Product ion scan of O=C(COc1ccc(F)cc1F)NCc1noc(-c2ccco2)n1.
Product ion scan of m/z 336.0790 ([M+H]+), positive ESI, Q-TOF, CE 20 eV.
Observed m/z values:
> 81.0351 6;
> 94.0294 5;
> 95.0135 50;
> 110.0356 7;
> 125.0407 9;
> 143.0310 100;
> 148.0510 8;
> 149.0351 13;
> 152.0512 36;
> 160.0516 32;
> 166.0615 12;
> 172.0576 100;
> 178.0620 25;
> 182.0425 14;
> 200.0521 77;
> 206.0573 11;
> 207.0643 9;
> 266.0628 8;
> 318.0695 11;
> 336.0798 92
CCS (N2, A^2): 174.4
